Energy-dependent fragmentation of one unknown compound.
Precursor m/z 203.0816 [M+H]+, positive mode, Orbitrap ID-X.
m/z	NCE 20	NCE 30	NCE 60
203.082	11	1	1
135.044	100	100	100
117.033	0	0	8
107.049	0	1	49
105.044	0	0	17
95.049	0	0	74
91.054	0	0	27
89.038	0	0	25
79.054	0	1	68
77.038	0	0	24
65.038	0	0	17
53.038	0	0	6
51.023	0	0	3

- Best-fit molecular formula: C11H10N2O2
- Can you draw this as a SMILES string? O=C(O)c1cccc(Cn2cccn2)c1
- Best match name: 3-(1H-pyrazol-1-ylmethyl)benzoic acid
